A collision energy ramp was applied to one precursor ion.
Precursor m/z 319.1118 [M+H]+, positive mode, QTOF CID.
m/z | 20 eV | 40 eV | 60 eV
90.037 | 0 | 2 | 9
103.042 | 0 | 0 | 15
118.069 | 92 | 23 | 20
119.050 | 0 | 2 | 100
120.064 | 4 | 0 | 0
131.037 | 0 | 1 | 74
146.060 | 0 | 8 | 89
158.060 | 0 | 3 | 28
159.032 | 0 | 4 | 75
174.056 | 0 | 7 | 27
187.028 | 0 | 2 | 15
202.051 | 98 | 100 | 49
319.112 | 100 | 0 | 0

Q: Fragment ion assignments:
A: 202.051 C11H8NO3+, 174.056 C10H8NO2+, 159.032 C9H5NO2+, 158.060 C10H8NO+, 146.060 C9H8NO+, 131.037 C8H5NO+, 118.069 C5H12NS+
Q: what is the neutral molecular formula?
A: C16H18N2O3S
Q: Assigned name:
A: 7-methoxy-3-(1,4-thiazepane-4-carbonyl)quinolin-4-ol
Q: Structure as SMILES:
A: N1(C(=O)c2cnc3cc(OC)ccc3c2O)CCCSCC1
